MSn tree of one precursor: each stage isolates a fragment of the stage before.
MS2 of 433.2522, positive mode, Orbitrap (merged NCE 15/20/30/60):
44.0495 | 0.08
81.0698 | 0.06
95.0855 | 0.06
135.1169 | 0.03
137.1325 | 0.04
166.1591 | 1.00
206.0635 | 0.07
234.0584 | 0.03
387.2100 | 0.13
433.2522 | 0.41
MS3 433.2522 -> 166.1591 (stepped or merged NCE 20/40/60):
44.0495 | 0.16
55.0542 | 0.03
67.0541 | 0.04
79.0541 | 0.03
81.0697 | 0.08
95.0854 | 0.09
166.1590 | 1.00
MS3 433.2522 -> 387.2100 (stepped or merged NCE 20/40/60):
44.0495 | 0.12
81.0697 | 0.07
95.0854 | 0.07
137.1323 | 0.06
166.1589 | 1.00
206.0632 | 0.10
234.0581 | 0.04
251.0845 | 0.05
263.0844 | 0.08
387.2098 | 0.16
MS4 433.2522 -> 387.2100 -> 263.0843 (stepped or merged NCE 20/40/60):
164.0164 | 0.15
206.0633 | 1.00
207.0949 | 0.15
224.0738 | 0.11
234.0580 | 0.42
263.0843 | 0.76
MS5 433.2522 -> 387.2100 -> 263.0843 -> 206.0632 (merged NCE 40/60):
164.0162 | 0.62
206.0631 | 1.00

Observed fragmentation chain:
C24H37N2O3S+ -(C13H17NO3S)-> C11H20N+
C24H37N2O3S+ -(C2H6O)-> C22H31N2O2S+ -(C9H16)-> C13H15N2O2S+ -(C2H3NO)-> C11H12NOS+
1. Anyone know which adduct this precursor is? [M+H]+
2. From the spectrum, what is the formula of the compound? C24H36N2O3S
3. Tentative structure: CCOC(=O)c1c(NC(=O)CN2CC3(C)CC2CC(C)(C)C3)sc2c1CCC(C)C2
